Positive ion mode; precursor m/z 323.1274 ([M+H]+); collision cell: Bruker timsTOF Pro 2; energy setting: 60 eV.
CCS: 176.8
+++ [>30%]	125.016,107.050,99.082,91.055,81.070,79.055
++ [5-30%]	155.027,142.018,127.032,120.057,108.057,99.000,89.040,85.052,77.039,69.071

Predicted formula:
C15H19ClN4O2
Please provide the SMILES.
Cc1ccc(OCc2nnnn2CC2CCOCC2)c(Cl)c1
